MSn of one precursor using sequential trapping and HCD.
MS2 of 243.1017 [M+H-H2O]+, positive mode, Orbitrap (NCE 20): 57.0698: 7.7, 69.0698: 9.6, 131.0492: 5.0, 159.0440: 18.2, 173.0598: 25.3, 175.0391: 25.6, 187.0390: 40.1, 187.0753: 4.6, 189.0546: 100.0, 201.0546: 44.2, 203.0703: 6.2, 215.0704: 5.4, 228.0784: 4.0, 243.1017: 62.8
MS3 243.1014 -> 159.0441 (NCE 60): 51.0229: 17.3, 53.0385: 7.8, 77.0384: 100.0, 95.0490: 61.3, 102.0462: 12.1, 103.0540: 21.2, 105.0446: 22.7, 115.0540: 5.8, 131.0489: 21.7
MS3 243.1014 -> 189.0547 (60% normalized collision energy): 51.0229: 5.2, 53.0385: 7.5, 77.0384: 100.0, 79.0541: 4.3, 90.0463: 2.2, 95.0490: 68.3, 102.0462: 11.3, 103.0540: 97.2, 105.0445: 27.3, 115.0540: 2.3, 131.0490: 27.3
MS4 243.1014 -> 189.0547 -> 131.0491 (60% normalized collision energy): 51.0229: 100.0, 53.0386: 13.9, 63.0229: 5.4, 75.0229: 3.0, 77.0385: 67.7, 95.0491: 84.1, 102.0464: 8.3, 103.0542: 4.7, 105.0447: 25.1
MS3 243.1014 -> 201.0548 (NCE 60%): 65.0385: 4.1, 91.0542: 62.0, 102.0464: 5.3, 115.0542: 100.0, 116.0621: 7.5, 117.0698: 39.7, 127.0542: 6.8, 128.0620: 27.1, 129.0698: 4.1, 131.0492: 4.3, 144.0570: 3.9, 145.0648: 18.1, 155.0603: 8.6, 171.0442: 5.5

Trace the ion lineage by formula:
C15H15O3+ -(C5H8O)-> C10H7O2+
C15H15O3+ -(C4H6)-> C11H9O3+ -(C2H2O2)-> C9H7O+
C15H15O3+ -(C3H6)-> C12H9O3+
1. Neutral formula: C15H16O4
2. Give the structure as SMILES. COc1ccc2ccc(=O)oc2c1CC=C(C)CO
3. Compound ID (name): Micromarin F
4. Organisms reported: Micromelum minutum
